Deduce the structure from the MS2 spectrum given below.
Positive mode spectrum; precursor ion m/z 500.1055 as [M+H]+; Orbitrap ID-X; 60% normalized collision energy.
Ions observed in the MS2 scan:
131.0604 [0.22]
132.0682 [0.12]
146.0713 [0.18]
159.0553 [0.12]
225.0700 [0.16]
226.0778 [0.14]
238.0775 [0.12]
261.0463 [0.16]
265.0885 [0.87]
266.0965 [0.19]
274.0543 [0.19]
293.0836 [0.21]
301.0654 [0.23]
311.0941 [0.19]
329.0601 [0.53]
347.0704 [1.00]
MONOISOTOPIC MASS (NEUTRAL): 499.0978. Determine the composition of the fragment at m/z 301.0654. C15H11ClFN4+. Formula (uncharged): C24H20Cl2FN5O2. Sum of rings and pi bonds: 16. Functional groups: amide, alcohol, aniline nitrogen, benzene ring, pyrimidine, aryl fluoride, aryl chloride. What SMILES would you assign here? Cc1cnc(Nc2ccc(F)cc2Cl)nc1-c1c[nH]c(C(=O)NC(CO)c2cccc(Cl)c2)c1. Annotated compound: VX-11e.
